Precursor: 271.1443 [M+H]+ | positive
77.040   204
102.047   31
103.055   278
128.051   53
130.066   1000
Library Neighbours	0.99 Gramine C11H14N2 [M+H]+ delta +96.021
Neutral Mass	270.1368
Candidate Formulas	C16H18N2O2 (+0.7 ppm), C11H21F3N2S (-2.7 ppm), C11H19ClN6 (+3.9 ppm), C10H20F2N2O4 (-7.7 ppm), C11H24FO4P (-9.6 ppm); 21 CHNOPSFCl formulas within 10 ppm
Formula	C16H18N2O2
Precursor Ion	C16H19N2O2+
Fragments	130.066 C9H8N+, 128.051 C9H6N+, 77.040 C6H5+
Diagnostic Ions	77.040 = phenyl
Groups	amide; benzene ring; indole
Smiles	CN(Cc1ccc2cc[nH]c2c1)C(=O)C1C2COCC21
Instrument	Bruker timsTOF Pro 2
Collision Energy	60 eV
Ccs	165.1
